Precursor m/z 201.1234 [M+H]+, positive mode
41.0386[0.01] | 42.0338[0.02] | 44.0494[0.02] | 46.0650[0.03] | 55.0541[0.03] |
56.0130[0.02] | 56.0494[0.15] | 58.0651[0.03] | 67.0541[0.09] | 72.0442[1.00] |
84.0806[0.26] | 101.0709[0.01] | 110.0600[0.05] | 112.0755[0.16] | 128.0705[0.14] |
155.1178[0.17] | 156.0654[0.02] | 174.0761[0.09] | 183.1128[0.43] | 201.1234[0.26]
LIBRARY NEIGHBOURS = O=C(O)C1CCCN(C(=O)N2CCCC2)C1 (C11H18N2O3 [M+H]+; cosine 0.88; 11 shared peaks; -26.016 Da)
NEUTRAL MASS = 200.1161
CANDIDATE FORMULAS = C9H16N2O3 (+0.2 ppm)
FORMULA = C9H16N2O3
PRECURSOR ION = C9H17N2O3+
RDBE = 3
SMILES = CN(C)C(=O)N1CCCC(C(=O)O)C1
INSTRUMENT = Orbitrap ID-X, MSn scans merged into one pseudo-MS2
COLLISION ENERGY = stepped or merged NCE 20/30/40/60
